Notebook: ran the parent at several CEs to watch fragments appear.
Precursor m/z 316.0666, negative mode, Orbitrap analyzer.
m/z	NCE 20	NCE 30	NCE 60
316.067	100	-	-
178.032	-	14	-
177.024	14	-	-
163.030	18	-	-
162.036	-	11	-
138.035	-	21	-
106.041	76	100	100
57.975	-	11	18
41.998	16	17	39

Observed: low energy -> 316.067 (C14H11FN5OS-) base peak; high energy -> 106.041 (C5H4N3-) base peak.
Adduct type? [M-H]-
Deduce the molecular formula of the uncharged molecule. C14H12FN5OS
Enter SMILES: c1(CSc2nc(C)cc(N)n2)nnc(-c2ccc(F)cc2)o1
